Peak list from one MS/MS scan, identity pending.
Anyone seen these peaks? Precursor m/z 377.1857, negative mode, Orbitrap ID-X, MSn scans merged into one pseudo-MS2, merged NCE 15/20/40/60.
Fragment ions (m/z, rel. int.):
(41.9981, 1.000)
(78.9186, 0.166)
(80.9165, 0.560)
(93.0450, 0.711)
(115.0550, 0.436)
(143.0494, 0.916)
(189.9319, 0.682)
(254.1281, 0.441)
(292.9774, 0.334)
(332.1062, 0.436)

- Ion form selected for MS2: [M+Cl]-
- Deduce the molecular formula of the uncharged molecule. C18H26N6O
- Structural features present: amide; pyridine
- Enter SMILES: CCC(CC)C(=O)NCCNc1ccc(Nc2cccc(C)n2)nn1
